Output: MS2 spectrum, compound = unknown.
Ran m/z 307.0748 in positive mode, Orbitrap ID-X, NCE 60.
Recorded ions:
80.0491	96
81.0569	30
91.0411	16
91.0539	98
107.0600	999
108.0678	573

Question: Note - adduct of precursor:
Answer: [M+H]+
Question: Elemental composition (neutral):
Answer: C14H14N2O4S
Question: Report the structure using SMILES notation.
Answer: Nc1ccc(NS(=O)(=O)c2ccc3c(c2)OCCO3)cc1
